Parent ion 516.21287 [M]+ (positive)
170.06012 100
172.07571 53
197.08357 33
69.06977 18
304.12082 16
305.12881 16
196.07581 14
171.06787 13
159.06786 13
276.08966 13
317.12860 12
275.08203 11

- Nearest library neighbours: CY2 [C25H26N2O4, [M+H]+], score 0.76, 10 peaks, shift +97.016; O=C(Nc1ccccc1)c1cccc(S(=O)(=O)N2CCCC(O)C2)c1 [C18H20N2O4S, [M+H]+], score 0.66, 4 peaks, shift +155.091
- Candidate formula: C29H30N3O6+
- Which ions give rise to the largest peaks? 197.08357 C13H11NO+, 172.07571 C11H10NO+, 170.06012 C11H8NO+
- SMILES: c12ccccc1oc(C=CC=C1Oc3ccccc3N1CC)[n+]2CCCCCC(=O)ON1C(=O)CCC1=O
- What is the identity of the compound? CY2-SE
- Which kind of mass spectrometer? Orbitrap ID-X
- CE: 60% (normalized)
